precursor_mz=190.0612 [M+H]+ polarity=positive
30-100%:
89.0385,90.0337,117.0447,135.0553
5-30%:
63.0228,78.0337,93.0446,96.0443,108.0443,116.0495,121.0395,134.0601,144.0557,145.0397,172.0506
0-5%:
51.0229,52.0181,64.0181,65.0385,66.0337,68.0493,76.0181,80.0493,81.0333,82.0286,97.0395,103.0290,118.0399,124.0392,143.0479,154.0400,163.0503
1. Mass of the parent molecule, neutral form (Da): 189.0538
2. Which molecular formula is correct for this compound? C9H7N3O2
3. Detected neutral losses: H2O (water) to 172.0506, CH2O2 (formic acid (or H2O + CO)) to 144.0557
4. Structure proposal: n1cccc(C(=O)O)c1-n1cccn1
5. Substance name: 2-(1H-pyrazol-1-yl)pyridine-3-carboxylic acid
6. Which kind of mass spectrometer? Orbitrap ID-X
7. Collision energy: NCE 60
